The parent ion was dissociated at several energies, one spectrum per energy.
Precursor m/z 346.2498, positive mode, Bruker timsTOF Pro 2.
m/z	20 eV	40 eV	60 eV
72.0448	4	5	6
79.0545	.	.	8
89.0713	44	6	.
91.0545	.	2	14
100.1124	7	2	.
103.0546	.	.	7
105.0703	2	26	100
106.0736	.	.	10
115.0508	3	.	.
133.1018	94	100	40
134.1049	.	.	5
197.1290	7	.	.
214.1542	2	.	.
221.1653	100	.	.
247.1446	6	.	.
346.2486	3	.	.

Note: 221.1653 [C13H21N2O+] is the top peak at low CE, replaced by 105.0703 [C8H9+] once the energy is high.
adduct: [M+H]+
formula: C20H31N3O2
smiles: CCc1ccc(C(C)NC(=O)CCNC(=O)NC2CCCCC2)cc1
name: 3-[(cyclohexylcarbamoyl)amino]-N-[1-(4-ethylphenyl)ethyl]propanamide
